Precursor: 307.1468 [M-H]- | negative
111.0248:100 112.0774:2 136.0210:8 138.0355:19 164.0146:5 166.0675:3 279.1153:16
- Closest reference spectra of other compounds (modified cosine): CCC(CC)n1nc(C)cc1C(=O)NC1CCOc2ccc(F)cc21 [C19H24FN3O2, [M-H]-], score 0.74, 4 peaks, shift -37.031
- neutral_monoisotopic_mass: 308.1536
- Possible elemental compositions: C16H21FN2O3 (+1.5 ppm), C15H26ClFO3 (-4.5 ppm), C16H21F5 (-7.4 ppm), C9H24N8S2 (-8.0 ppm), C13H25FN2O3S (-9.5 ppm); 26 CHNOPSFCl formulas within 10 ppm
- Top-ranked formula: C16H21FN2O3
- Mass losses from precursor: C2H4 (ethylene) to 279.1153
- Structure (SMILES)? CC1CN(C(=O)NC2CCOc3ccc(F)cc32)C(C)CO1
- Give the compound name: N-(6-fluoro-3,4-dihydro-2H-1-benzopyran-4-yl)-2,5-dimethylmorpholine-4-carboxamide
- MS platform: Bruker timsTOF Pro 2
- Energy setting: 40 eV
- Collision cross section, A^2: 173.8
